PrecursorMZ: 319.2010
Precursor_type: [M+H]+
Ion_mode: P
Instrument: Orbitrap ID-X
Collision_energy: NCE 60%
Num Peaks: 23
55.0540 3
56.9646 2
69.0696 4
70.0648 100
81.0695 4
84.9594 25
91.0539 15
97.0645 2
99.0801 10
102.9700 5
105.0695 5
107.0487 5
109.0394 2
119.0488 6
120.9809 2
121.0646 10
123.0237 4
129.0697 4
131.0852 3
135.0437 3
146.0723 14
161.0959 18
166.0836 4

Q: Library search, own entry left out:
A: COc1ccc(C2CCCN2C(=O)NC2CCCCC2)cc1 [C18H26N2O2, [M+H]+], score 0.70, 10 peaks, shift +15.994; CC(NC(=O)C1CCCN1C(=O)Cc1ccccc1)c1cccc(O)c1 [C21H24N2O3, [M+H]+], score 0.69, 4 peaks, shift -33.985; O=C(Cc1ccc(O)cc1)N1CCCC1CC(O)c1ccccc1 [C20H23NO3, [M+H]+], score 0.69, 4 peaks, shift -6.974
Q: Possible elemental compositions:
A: C13H27ClN6O (+0.7 ppm), C12H27N6O2P (+1.3 ppm), C18H26N2O3 (-1.9 ppm), C11H23FN8O2 (+2.9 ppm), C18H29ClF2 (+3.6 ppm); 9 CHNOPSFCl formulas within 5 ppm
Q: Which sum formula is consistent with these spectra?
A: C18H26N2O3
Q: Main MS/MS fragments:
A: 161.0959 C11H13O+; 91.0539 C7H7+; 70.0648 C4H8N+
Q: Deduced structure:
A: COc1ccc(C2CCCN2C(=O)NCC2CCOCC2)cc1
